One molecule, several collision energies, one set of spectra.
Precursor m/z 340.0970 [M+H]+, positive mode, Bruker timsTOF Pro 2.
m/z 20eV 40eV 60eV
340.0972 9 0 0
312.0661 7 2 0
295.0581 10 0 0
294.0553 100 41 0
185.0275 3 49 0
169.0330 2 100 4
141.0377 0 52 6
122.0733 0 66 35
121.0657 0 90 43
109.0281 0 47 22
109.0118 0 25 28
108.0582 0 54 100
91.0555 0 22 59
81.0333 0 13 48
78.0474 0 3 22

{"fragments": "294.0553 C12H12N3O4S+; 185.0275 C8H9O3S+; 169.0330 C8H9O2S+; 141.0377 C7H9OS+; 121.0657 C8H9O+; 109.0118 C6H5S+; 91.0555 C7H7+; 78.0474 C6H6+", "formula": "C14H17N3O5S", "smiles": "CCOC(=O)c1cc(NS(=O)(=O)c2ccc(OC)cc2C)[nH]n1"}
